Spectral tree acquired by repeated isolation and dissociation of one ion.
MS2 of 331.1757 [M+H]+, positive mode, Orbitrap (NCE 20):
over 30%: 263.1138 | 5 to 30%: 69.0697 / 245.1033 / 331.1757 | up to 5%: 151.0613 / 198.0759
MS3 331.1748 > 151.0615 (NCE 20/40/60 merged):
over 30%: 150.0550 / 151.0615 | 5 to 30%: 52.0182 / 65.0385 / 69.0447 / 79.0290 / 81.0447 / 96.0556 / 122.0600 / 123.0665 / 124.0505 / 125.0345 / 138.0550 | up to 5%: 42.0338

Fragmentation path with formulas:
C17H23N4O3+ -(C11H16O2)-> C6H7N4O+
FORMULA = C17H22N4O3
SMILES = o1cc(C(=O)Nc2ccnn2C(C)C2CC2)nc1C1CCOCC1
